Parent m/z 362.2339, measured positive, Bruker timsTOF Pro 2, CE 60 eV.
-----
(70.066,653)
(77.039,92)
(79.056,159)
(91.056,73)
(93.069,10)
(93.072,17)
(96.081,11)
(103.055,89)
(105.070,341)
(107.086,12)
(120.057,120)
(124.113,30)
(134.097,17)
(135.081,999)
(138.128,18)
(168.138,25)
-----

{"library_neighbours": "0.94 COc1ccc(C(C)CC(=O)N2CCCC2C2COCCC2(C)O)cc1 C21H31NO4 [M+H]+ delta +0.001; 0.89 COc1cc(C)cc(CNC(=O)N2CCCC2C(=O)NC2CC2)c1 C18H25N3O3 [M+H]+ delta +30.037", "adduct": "[M+NH4]+", "candidate_formulas": "C14H28N6O2S (+1.8 ppm), C19H25FN4O (-3.4 ppm), C18H30ClFN2O (-8.7 ppm); 34 CHNOPSFCl formulas within 10 ppm", "formula": "C19H25FN4O", "smiles": "Cc1nc(C)n(CC2CCCN(C(=O)CCc3ccc(F)cc3)C2)n1", "name": "1-{3-[(3,5-dimethyl-1H-1,2,4-triazol-1-yl)methyl]piperidin-1-yl}-3-(4-fluorophenyl)propan-1-one"}
